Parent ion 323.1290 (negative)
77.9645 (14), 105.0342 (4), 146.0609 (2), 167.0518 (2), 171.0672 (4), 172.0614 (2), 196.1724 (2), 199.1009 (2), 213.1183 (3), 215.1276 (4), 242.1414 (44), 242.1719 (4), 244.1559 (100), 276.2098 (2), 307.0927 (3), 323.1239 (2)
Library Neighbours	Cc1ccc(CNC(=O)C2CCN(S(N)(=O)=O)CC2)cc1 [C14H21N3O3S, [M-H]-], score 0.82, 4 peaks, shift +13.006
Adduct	[M-H]-
Formula	C13H20N6O2S
Fragments	244.1559 C13H18N5-; 242.1414 C13H16N5-; 77.9645 NO2S-
Rdbe	7
Name	N-[(1-{2-methyl-7H-pyrrolo[2,3-d]pyrimidin-4-yl}piperidin-3-yl)methyl]aminosulfonamide
Smiles	Cc1nc(N2CCCC(CNS(N)(=O)=O)C2)c2cc[nH]c2n1
Instrument	Bruker timsTOF Pro 2
Collision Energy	stepped 20/40/60 eV
Ccs	200.5
